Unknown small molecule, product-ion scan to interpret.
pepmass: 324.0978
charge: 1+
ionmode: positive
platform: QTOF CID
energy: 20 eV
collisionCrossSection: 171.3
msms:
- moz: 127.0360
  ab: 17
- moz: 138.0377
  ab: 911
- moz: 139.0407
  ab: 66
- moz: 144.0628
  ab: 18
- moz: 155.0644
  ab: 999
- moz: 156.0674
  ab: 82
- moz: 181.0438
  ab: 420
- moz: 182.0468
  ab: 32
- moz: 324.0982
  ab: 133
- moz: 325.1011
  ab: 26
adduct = [M+H]+
formula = C15H15F2N3OS
smiles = O=C(NCc1csc(C2CC2)n1)NCc1cc(F)ccc1F
